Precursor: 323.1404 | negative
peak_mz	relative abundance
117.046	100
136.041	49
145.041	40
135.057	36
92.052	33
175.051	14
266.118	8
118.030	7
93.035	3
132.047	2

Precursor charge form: [M-H]-. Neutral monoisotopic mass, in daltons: 324.1474. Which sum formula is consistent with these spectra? C19H20N2O3. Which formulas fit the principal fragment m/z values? 145.041 C8H5N2O-, 136.041 C7H6NO2-, 92.052 C6H6N-. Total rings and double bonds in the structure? 11. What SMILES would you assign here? NC(=O)COc1ccccc1C(=O)NC1CCc2ccccc2C1. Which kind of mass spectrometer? Bruker timsTOF Pro 2. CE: 40 eV. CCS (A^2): 180.1.
